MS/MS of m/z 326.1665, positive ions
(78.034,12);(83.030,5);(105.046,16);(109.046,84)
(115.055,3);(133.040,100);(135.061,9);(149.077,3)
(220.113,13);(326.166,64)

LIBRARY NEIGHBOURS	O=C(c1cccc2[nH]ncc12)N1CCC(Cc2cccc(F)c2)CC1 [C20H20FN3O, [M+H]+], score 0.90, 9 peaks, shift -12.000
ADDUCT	[M+H]+
NEUTRAL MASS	325.1590
FORMULA	C19H20FN3O
FRAGMENTS	220.113 C13H15FNO+, 149.077 C10H10F+, 135.061 C9H8F+, 133.040 C7H5N2O+, 109.046 C7H6F+, 78.034 C5H4N+
DIAGNOSTIC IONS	109.046 = fluorobenzyl
SMILES	C(c1ccc(F)cc1)C1CCN(C(=O)c2cc(C#N)cn2C)CC1
NAME	5-{4-[(4-fluorophenyl)methyl]piperidine-1-carbonyl}-1-methyl-1H-pyrrole-3-carbonitrile
INSTRUMENT	Bruker timsTOF Pro 2
COLLISION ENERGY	20/40/60 eV combined
CCS	187.4
